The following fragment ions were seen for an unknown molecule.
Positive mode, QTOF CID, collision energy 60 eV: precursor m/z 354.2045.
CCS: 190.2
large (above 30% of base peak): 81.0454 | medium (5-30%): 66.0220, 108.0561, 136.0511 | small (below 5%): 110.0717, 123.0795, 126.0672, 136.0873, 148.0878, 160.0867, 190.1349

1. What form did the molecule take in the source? [M+H]+
2. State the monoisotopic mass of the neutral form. 353.1964
3. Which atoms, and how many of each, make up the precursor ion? C18H24N7O+
4. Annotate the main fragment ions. 190.1349 C11H16N3+, 136.0511 C6H6N3O+, 108.0561 C5H6N3+, 81.0454 C4H5N2+, 66.0220 C3H2N2+
5. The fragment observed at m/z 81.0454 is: C4H5N2+
6. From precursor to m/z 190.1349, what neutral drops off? C7H8N4O
7. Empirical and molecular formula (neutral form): C18H23N7O
8. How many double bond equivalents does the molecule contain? 11
9. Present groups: amide; aniline nitrogen; pyrrolidine
10. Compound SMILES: CNc1cnc(C(=O)N2CC(c3nc(C4CC4)n[nH]3)C(C3CC3)C2)cn1
